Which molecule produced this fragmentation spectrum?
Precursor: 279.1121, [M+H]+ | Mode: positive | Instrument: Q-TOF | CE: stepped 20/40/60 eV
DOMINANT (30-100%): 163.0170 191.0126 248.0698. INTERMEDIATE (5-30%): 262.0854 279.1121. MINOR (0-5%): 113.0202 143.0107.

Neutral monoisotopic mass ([M+H]+): 279.1121 - 1.0073 = 278.1048 Da
Taking C12H14F4N2O from the 28 candidates at 10 ppm (+2.1 ppm error, RDBE 5).
Observed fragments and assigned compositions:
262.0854 C12H12F4NO+, loss of ammonia (H3N)
248.0698 C11H10F4NO+, loss of methylamine (CH5N)
191.0126 C8H3F4O+, loss of C4H12N2
163.0170 C7H3F4+, loss of C5H12N2O
143.0107 C7H2F3+, loss of C5H13FN2O
Structure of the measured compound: N-(1-aminopropan-2-yl)-3-fluoro-N-methyl-5-(trifluoromethyl)benzamide, C12H14F4N2O, CC(CN)N(C)C(=O)c1cc(F)cc(C(F)(F)F)c1.
